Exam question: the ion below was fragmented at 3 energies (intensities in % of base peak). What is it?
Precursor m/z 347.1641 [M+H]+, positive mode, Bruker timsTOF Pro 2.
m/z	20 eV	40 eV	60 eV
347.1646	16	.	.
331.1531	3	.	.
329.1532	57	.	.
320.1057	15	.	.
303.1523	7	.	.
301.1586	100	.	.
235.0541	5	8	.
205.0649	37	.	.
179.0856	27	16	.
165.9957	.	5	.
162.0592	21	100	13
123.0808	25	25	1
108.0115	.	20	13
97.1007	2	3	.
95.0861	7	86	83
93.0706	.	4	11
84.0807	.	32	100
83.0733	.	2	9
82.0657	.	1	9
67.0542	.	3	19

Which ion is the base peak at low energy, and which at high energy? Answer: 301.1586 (C14H25N2O3S+) and 84.0807 (C5H10N+), respectively.
fragments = 329.1532 C15H25N2O4S+; 301.1586 C14H25N2O3S+; 162.0592 C6H12NO2S+; 123.0808 C8H11O+; 108.0115 C2H6NO2S+; 95.0861 C7H11+; 93.0706 C7H9+; 84.0807 C5H10N+
formula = C15H26N2O5S
smiles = CS(=O)(=O)N1CCC(NC(=O)C2(C(=O)O)CCCCCC2)CC1
